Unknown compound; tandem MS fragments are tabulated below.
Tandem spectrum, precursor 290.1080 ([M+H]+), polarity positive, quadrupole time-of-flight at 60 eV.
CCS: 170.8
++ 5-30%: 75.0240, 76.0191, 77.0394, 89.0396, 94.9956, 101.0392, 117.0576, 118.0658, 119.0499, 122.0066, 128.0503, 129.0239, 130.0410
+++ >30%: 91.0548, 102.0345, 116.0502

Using [M+H]+, the arithmetic 290.1080 - 1.0073 gives 289.1007 Da for M.
Formula: C13H15N5OS, +3.4 ppm, RDBE 9 (one of 34 candidates at 10 ppm).
Given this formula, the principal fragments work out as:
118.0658 C8H8N+, loss of C5H8N4OS
117.0576 C8H7N+, loss of C5H9N4OS
116.0502 C8H6N+, loss of C5H10N4OS
102.0345 C7H4N+, loss of C6H12N4OS
101.0392 C8H5+, loss of C5H11N5OS
91.0548 C7H7+, loss of C6H9N5OS
89.0396 C7H5+, loss of C6H11N5OS
77.0394 C6H5+, loss of C7H11N5OS; phenyl
75.0240 C6H3+, loss of C7H13N5OS
All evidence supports C13H15N5OS with the connectivity CC(C)n1nnnc1SCCOc1cccc(C#N)c1.
